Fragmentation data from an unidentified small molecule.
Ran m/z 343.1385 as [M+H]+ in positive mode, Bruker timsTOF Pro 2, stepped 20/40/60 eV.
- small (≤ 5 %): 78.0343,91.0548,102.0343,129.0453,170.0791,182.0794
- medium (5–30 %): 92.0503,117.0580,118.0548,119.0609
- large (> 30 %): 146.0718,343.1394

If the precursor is [M+H]+, then M = 343.1385 - 1.0073 = 342.1312 Da.
formula_candidates=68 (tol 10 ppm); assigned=C15H17F3N4O2; error=+2.5 ppm; rdbe=8
Formulas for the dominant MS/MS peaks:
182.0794 C7H11F3NO+, loss of C8H7N3O
146.0718 C8H8N3+, loss of C7H10F3NO2
129.0453 C8H5N2+, loss of C7H13F3N2O2
The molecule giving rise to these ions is Cc1nn(CC(=O)N2CCOC(C(F)(F)F)C2C)c2ncccc12 (C15H17F3N4O2).
Other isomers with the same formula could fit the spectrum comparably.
